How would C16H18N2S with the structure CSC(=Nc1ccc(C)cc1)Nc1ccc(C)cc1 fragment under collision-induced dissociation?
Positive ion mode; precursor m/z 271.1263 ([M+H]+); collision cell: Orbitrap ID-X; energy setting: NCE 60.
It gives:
65.0384 37
79.0541 295
91.0541 488
106.0651 494
118.0651 23
123.0264 22
149.0295 999
164.0529 200
